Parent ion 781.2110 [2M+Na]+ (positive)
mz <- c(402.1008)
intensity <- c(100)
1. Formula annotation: C19H17N5O2S
2. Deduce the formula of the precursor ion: C38H34N10NaO4S2+
3. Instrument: Bruker timsTOF Pro 2
4. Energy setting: 20/40/60 eV combined
5. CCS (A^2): 264.1
